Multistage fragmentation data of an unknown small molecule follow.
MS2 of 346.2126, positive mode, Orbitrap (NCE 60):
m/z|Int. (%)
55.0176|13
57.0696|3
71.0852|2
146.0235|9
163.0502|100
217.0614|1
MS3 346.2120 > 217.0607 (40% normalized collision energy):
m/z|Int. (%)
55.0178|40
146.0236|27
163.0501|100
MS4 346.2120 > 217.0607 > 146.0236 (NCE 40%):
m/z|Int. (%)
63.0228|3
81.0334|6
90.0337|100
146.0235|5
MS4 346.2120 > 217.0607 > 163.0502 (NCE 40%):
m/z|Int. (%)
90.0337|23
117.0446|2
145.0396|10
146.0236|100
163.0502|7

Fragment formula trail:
C19H28N3O3+ -(C8H19N)-> C11H9N2O3+ -(C3H5NO)-> C8H4NO2+
C19H28N3O3+ -(C8H19N)-> C11H9N2O3+ -(C3H2O)-> C8H7N2O2+
{"adduct": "[M+H]+", "formula": "C19H27N3O3", "smiles": "n1(CCC(=O)NCC(CC)CCCC)c(=O)[nH]c2ccccc2c1=O"}
